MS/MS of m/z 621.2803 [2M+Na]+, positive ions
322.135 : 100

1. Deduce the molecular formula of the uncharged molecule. C14H19F2N3O2
2. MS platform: Bruker timsTOF Pro 2
3. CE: 20/40/60 eV combined
4. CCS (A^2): 235.4
